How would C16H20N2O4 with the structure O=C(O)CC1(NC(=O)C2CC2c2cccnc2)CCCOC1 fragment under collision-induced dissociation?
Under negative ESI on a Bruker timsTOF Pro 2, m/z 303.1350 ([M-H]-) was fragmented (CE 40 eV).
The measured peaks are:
intense [above 30% of base peak]: 161.072 [C9H9N2O-]
moderate [5-30%]: 116.050 [C8H6N-],118.067 [C8H8N-],141.056 [C7H9O3-],143.063 [C9H7N2-],162.057 [C9H8NO2-]
